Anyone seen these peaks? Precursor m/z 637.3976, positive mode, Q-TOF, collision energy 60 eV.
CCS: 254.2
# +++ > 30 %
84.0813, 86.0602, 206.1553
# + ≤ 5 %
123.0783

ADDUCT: [2M+H]+
NEUTRAL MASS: 318.1943
FORMULA: C18H26N2O3
PRECURSOR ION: C36H53N4O6+
FRAGMENTS: 206.1553 C13H20NO+, 86.0602 C4H8NO+, 84.0813 C5H10N+
DIAGNOSTIC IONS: 84.0813 = tetrahydropyridinium (piperidine type)
SMILES: O(c1c(C)cccc1C)C1CCN(C(=O)C2COCCN2)CC1
